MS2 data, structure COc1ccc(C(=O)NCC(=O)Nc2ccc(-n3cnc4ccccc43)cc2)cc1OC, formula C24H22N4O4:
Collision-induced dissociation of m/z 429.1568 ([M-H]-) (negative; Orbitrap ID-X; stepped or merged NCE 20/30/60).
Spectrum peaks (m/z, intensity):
above 30% of base peak: 208.088 [C13H10N3-] / 429.157 [C24H21N4O4-] / 205.038 / 220.061 [C11H10NO4-] | 5-30%: 190.014 / 150.032 / 181.077 / 207.080 [C13H9N3-] / 123.008 | below 5%: 178.051 [C9H8NO3-] / 163.027 / 117.045 [C7H5N2-] / 146.024 [C8H4NO2-]
